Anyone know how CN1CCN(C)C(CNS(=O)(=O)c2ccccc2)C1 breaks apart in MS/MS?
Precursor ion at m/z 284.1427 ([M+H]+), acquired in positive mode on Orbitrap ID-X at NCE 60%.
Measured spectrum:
**>30%** 42.034, 58.065, 70.065, 82.065, 84.080, 113.107
**5-30%** 72.080, 95.049
